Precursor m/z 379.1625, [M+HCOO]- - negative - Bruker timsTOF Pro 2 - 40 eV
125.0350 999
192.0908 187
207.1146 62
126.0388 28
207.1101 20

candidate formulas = C16H22N4O4 (+0.6 ppm), C16H30O3S2 (+2.0 ppm), C19H24ClFN2 (+9.3 ppm); 33 CHNOPSFCl formulas within 10 ppm
formula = C16H22N4O4
fragments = 207.1146 C11H15N2O2-, 192.0908 C10H12N2O2-, 125.0350 C5H5N2O2-
groups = amide, urea, piperazine, furan
smiles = Cc1cc(C(=O)N2CCN(C(=O)C3(NC(N)=O)CC3)CC2)c(C)o1
name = {1-[4-(2,5-dimethylfuran-3-carbonyl)piperazine-1-carbonyl]cyclopropyl}urea
